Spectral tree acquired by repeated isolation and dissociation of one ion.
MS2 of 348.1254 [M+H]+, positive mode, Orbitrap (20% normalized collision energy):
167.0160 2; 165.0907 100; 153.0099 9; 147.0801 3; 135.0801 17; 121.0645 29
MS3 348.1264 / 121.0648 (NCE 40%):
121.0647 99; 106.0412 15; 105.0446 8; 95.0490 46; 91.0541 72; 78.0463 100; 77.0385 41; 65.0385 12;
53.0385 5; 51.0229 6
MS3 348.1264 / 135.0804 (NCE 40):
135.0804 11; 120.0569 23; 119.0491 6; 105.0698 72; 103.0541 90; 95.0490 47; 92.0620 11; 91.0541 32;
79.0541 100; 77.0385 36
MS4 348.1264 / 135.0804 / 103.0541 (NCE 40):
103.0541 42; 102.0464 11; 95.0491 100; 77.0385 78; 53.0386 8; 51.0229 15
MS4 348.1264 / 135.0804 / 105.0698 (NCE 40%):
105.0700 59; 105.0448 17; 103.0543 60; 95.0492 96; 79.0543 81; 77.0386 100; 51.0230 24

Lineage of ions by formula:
C18H22NO4S+, minus C10H13NO3S gives C8H9O+
C18H22NO4S+, minus C9H11NO3S gives C9H11O+, minus CH4O gives C8H7+
C18H22NO4S+, minus C9H11NO3S gives C9H11O+, minus CH2O gives C8H9+
- Which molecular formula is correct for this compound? C18H21NO4S
- Report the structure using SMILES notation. C(=O)(NC(CCO)c1ccc(OC)cc1)c1cc2c(s1)CCOC2
